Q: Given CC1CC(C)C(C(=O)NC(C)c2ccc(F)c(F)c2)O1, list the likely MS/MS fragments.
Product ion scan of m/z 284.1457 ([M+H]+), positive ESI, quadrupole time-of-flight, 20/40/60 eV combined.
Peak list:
(75.023, 7) "C6H3+"|(91.055, 7) "C7H7+"|(99.081, 62) "C6H11O+"
(101.039, 34) "C8H5+"|(115.036, 7) "C6H5F2+"|(121.045, 14) "C8H6F+"
(141.051, 100) "C8H7F2+"|(144.102, 12) "C7H14NO2+"
Ion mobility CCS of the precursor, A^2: 236.7
